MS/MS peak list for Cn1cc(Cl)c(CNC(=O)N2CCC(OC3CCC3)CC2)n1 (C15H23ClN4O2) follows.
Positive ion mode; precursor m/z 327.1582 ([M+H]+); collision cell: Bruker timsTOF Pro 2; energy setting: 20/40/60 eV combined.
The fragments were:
Intense (> 30 %):
84.081 [C5H10N+],129.022 [C5H6ClN2+],138.128 [C9H16N+],156.139 [C9H18NO+],327.159 [C15H24ClN4O2+]
Moderate (5–30 %):
110.097 [C7H12N+],128.071 [C6H10NO2+],172.028 [C6H7ClN3O+],182.118 [C10H16NO2+],255.101 [C11H16ClN4O+],284.153
Faint (≤ 5 %):
82.066 [C5H8N+],110.060 [C6H8NO+],273.111 [C11H18ClN4O2+]
